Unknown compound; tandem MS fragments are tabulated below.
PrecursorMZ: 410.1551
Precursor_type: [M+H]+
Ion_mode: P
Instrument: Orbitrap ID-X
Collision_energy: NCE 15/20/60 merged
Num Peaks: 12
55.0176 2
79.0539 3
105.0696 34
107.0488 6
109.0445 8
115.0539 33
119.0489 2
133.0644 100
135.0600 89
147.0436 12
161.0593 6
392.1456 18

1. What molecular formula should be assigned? C24H21F2NO3
2. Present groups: lactam, phenol, alcohol, benzene ring, aryl fluoride
3. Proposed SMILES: C1(=O)C(CCC(O)c2ccc(F)cc2)C(c2ccc(O)cc2)N1c1ccc(F)cc1
4. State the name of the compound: Ezetimibe
